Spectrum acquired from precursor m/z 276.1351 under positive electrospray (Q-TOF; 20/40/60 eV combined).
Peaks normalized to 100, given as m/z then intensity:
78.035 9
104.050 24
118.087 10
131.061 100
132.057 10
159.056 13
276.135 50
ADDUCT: [M+H]+
FORMULA: C14H17N3O3
SMILES: O=C(Cc1cnn2ccccc12)N1CCOC(CO)C1
